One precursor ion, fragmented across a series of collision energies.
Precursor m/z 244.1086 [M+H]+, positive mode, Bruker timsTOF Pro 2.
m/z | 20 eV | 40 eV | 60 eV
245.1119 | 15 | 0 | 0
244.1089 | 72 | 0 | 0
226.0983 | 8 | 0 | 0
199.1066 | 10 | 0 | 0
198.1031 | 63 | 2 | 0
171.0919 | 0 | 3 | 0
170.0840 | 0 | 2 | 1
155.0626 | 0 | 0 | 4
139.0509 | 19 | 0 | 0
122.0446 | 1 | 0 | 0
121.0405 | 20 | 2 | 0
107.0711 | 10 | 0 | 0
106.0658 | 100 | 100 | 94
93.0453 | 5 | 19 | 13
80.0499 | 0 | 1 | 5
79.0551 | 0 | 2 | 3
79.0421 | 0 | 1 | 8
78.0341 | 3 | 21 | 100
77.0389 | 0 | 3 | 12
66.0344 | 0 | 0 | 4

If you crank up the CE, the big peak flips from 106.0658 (C7H8N+) to 78.0341 (C5H4N+).
Question: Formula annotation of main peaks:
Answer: 198.1031 C12H12N3+, 139.0509 C6H7N2O2+, 121.0405 C6H5N2O+, 106.0658 C7H8N+, 93.0453 C5H5N2+, 78.0341 C5H4N+, 77.0389 C6H5+
Question: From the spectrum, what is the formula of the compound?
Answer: C13H13N3O2
Question: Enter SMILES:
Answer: CC(Nc1cccc(C(=O)O)n1)c1ccccn1
